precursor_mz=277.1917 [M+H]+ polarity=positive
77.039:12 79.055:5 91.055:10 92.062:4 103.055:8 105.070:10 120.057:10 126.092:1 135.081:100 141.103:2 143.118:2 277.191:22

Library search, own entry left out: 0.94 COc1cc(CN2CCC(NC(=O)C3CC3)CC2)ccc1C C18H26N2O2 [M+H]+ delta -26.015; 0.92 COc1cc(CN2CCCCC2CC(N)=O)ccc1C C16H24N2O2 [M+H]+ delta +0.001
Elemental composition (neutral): C16H24N2O2
What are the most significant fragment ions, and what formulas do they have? 135.081 C9H11O+; 120.057 C8H8O+; 105.070 C8H9+; 103.055 C8H7+; 92.062 C7H8+; 91.055 C7H7+; 79.055 C6H7+; 77.039 C6H5+
What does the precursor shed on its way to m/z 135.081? C7H14N2O
Any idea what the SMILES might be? COc1cc(CN2CCCC(CC(N)=O)C2)ccc1C
Instrument: Bruker timsTOF Pro 2
Energy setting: 20/40/60 eV combined
Collision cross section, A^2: 170.8
